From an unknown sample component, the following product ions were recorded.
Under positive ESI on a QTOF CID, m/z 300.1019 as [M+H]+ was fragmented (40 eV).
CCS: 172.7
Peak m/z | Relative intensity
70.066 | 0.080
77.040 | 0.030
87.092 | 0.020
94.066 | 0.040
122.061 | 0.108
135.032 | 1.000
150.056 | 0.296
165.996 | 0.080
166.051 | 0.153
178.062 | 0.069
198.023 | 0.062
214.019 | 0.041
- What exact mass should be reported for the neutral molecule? 299.0940
- What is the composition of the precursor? C12H18N3O4S+
- Which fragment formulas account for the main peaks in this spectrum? 150.056 C8H8NO2+; 135.032 C7H5NO2+; 122.061 C7H8NO+
- Propose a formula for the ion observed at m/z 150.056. C8H8NO2+
- Fragment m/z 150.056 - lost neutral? C4H10N2O2S
- Diagnostic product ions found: 77.040 = phenyl, 70.066 = pyrrolinium (proline/pyrrolidine immonium)
- What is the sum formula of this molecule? C12H17N3O4S
- Degrees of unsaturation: 6
- Functional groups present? methoxy; secondary amine; sulfonamide; carbamate; benzene ring; pyrrolidine
- Structure, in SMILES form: COC(=O)Nc1ccc(S(=O)(=O)NC2CCNC2)cc1
- Name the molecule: methyl N-{4-[(pyrrolidin-3-yl)sulfamoyl]phenyl}carbamate
